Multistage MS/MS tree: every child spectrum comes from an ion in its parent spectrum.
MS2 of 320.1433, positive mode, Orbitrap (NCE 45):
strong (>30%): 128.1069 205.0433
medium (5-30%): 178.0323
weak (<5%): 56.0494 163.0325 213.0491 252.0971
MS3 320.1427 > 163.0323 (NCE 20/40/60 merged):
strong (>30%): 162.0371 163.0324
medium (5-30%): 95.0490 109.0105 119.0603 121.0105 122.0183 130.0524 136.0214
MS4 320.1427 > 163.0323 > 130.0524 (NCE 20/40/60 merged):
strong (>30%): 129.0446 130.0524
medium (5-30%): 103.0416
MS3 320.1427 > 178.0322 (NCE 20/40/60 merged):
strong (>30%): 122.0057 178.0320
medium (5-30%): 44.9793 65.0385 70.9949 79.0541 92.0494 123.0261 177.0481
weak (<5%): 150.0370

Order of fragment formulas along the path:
C16H22N3O2S+ -(C8H15NO2)-> C8H7N2S+ -(HS)-> C8H6N2+
- State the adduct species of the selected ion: [M+H]+
- Composition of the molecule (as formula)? C16H21N3O2S
- Compound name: 10-[(2,3-dimethylmorpholin-4-yl)methyl]-7-thia-9,11-diazatricyclo[6.4.0.0,2,6]dodeca-1(8),2(6),9-trien-12-one
- Any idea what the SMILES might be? CC1OCCN(Cc2nc3sc4c(c3c(=O)[nH]2)CCC4)C1C
